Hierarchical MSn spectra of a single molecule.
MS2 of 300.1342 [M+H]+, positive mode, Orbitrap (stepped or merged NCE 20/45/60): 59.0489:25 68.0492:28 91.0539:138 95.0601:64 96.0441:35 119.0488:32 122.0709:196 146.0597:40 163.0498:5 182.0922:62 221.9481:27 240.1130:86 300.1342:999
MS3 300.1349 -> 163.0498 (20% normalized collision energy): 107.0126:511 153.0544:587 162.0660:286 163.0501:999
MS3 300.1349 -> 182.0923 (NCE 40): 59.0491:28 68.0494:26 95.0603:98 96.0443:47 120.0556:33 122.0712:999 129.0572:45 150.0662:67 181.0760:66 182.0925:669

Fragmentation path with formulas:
C16H18N3O3+ -(C8H11NO)-> C8H7N2O2+
C16H18N3O3+ -(C8H6O)-> C8H12N3O2+
{"formula": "C16H17N3O3", "smiles": "COC(=O)C1CCn2c(nnc2C2Cc3ccccc3O2)C1"}
